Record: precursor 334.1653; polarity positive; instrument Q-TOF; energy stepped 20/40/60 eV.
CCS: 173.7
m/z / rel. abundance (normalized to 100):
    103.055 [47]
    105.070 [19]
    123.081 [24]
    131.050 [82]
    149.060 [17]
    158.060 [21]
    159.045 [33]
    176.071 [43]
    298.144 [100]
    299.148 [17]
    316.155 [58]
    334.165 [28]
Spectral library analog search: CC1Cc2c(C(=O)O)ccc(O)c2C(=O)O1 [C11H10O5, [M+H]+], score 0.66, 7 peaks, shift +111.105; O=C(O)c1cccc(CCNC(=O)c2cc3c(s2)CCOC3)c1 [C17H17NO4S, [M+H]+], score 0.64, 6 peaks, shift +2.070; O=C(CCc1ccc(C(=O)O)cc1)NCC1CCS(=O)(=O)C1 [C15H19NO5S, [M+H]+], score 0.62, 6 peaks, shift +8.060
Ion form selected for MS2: [M+H]+
Formulas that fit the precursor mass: C9H25F2N7S2 (-0.2 ppm), C18H23NO5 (+1.2 ppm), C10H24FN3O8 (+9.8 ppm); 39 CHNOPSFCl formulas within 10 ppm
Write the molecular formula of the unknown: C18H23NO5
Annotated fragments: 316.155 C18H22NO4+; 298.144 C18H20NO3+; 176.071 C10H10NO2+; 131.050 C9H7O+; 103.055 C8H7+
Identify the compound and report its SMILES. O=C(CCc1ccccc1C(=O)O)NC1CC(O)C12CCOCC2
